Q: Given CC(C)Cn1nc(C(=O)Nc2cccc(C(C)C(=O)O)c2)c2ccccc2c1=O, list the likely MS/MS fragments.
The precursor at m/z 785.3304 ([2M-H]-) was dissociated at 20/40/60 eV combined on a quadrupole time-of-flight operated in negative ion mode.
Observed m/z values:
pk 102.0355 11; pk 201.1036 16; pk 330.1613 6; pk 348.1717 100; pk 392.1615 67; pk 785.3279 6
Collision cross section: 270.7
